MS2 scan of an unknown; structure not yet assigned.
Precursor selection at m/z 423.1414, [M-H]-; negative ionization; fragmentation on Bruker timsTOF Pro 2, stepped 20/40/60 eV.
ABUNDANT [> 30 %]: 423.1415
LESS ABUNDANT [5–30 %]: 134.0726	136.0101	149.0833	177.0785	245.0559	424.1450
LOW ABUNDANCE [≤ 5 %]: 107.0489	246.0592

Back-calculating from [M-H]-, 423.1414 + 1.0073 yields a neutral mass of 424.1487 Da.
Taking C21H21FN6OS from the 205 candidates at 10 ppm (+1.2 ppm error, RDBE 14).
Which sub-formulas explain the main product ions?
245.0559 C13H10FN2S-, loss of C8H10N4O
177.0785 C8H9N4O-, loss of C13H11FN2S
149.0833 C7H9N4-, loss of C14H11FN2OS
134.0726 C7H8N3-, loss of C14H12FN3OS
Likely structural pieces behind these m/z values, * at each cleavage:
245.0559 *c1cc2c(C)nn(Cc3ccc(F)cc3)c2s1
177.0785 *C(=O)N1CCCCC1c1nc[nH]n1
149.0833 *N1CCCCC1c1nc[nH]n1
134.0726 *CCCCC(*)c1nc[nH]n1
Formula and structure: C21H21FN6OS; n1c[nH]nc1C1CCCCN1C(=O)c1cc2c(C)nn(Cc3ccc(F)cc3)c2s1
